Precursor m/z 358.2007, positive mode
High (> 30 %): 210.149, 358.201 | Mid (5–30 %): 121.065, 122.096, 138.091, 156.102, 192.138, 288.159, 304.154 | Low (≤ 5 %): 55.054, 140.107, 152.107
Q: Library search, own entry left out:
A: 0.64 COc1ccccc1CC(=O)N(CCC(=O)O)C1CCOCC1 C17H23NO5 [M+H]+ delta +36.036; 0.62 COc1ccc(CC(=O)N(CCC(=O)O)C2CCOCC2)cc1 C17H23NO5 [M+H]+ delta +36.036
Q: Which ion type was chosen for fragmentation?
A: [M]+
Q: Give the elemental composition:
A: C21H28NO4+
Q: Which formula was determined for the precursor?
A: C21H28NO4+
Q: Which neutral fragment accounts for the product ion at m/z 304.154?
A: C4H6
Q: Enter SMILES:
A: C[N+]1(CC2CC2)C2CC(OC(=O)C(CO)c3ccccc3)CC1C1OC12
Q: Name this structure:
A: cimetropium
Q: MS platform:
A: Orbitrap ID-X
Q: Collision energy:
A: 20% (normalized)
